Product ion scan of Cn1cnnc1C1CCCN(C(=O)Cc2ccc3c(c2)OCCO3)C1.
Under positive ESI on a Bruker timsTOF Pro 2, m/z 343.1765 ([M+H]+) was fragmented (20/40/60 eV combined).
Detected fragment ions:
77.0395 [0.04]
97.0641 [0.05]
98.0718 [0.04]
105.0340 [0.02]
110.0720 [0.08]
121.0654 [0.03]
123.0448 [0.05]
138.1032 [0.68]
149.0604 [0.38]
150.1033 [0.06]
167.1299 [0.56]
325.1665 [0.07]
343.1774 [1.00]
